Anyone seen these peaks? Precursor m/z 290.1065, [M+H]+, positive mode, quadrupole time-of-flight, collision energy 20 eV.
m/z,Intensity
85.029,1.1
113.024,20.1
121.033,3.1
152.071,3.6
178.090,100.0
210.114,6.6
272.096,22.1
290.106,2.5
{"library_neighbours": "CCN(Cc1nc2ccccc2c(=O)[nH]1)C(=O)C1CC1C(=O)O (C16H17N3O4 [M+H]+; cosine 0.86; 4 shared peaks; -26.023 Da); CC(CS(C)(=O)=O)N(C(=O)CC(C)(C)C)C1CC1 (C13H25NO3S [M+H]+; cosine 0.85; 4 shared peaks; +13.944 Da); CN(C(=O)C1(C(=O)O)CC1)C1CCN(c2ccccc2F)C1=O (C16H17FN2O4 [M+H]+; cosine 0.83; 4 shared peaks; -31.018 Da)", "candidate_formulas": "C12H19NO5S (+2.9 ppm), C10H16ClF4N3 (+8.1 ppm), C12H20ClN3OS (-8.1 ppm); 33 CHNOPSFCl formulas within 10 ppm", "formula": "C12H19NO5S", "fragments": "272.096 C12H18NO4S+, 210.114 C11H16NO3+, 178.090 C7H16NO2S+, 152.071 C8H10NO2+, 113.024 C5H5O3+", "smiles": "OC(=O)C1CC1C(=O)N(C(C)CS(C)(=O)=O)C1CC1"}
